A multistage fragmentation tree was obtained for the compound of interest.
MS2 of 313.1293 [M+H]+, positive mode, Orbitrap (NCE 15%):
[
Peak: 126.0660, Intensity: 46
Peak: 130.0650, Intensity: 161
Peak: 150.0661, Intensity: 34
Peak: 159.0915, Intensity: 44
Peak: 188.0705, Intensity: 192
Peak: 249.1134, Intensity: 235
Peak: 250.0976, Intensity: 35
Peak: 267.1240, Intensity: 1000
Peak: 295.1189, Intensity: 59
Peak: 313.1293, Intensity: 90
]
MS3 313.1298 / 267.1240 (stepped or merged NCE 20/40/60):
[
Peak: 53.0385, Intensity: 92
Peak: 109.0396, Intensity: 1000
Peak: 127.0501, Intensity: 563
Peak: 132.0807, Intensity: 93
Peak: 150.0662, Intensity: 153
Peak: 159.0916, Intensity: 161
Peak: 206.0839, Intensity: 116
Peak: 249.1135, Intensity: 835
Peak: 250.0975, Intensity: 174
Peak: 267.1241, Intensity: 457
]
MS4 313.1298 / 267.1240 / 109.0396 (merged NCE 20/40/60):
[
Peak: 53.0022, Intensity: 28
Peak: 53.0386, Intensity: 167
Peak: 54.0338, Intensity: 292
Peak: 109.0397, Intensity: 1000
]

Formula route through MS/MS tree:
C16H17N4O3+, minus CH2O2 gives C15H15N4O+, minus C10H10N2 gives C5H5N2O+
What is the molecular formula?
C16H16N4O3
Connectivity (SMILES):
Cc1cc(C(=O)NC(Cc2c[nH]c3ccccc23)C(=O)O)n[nH]1
